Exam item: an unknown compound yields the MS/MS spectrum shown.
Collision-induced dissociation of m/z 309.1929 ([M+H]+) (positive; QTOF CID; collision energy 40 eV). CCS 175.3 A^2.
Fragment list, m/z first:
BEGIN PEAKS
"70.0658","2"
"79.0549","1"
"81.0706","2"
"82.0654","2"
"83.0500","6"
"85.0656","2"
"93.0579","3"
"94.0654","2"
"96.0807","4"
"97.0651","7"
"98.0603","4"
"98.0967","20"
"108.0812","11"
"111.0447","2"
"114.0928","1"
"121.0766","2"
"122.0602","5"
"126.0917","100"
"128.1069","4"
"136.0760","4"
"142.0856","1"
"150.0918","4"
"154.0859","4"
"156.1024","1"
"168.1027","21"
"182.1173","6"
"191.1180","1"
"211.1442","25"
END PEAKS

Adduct [M+H]+ -> M = 309.1929 - 1.0073 = 308.1856 Da
14 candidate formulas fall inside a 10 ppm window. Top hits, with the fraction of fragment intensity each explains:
C15H24N4O3 +2.5 ppm, 100%
C10H25ClN8O +5.3 ppm, 86%
C13H21FN8 -5.5 ppm, 90%
C9H25N8O2P +5.9 ppm, 94%
C10H22F2N8O -9.2 ppm, 94%
Chosen: C15H24N4O3. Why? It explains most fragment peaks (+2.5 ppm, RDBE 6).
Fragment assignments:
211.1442 C11H19N2O2+, loss of C4H6N2O
182.1173 C10H16NO2+, loss of C5H9N3O
168.1027 C9H14NO2+, loss of C6H11N3O
126.0917 C7H12NO+, loss of C8H13N3O2
122.0602 C7H8NO+, loss of C8H17N3O2
108.0812 C7H10N+, loss of C8H15N3O3
98.0967 C6H12N+, loss of C9H13N3O3
97.0651 C6H9O+, loss of C9H16N4O2
83.0500 C5H7O+, loss of C10H18N4O2
Observed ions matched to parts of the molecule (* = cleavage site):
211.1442 *CN1CCC(C(O)C(=O)NC2CC2)CC1
182.1173 *CCC(CC*)C(O)C(=O)NC1CC1
126.0917 *CN1CCC(C(*)O)CC1
98.0967 *CN1CCC(*)CC1
The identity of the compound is CCc1nc(CN2CCC(C(O)C(=O)NC3CC3)CC2)no1, formula C15H24N4O3.
Because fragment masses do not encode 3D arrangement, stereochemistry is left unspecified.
